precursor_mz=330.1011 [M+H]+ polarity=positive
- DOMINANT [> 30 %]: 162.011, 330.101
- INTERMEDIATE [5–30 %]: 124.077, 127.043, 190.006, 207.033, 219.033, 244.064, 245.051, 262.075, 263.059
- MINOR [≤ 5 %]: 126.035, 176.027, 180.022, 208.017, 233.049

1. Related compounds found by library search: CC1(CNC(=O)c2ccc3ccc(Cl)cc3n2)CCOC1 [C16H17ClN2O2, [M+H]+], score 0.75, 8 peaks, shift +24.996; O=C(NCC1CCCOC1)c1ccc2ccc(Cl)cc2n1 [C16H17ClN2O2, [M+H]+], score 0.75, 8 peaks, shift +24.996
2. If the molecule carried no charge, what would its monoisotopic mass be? 329.0931
3. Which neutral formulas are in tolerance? C17H16ClN3O2 (+2.2 ppm), C11H18ClF2N3O4 (-4.8 ppm), C11H17F2NO8 (+4.9 ppm), C10H13ClFN9O (+6.9 ppm), C14H16FNO7 (+8.3 ppm); 61 CHNOPSFCl formulas within 10 ppm
4. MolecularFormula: C17H16ClN3O2
5. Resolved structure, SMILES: O=C(NC1CN(C(=O)c2ccc3ccc(Cl)cc3n2)C1)C1CC1
6. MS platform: Bruker timsTOF Pro 2
7. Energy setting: stepped 20/40/60 eV
8. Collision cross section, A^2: 174.9
